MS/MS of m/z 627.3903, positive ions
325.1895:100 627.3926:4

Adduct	[2M+Na]+
Formula	C18H26N2O2
Precursor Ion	C36H52N4NaO4+
Fragments	325.1895 C18H26N2NaO2+
Instrument	Bruker timsTOF Pro 2
Collision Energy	stepped 20/40/60 eV
Ccs	263.4
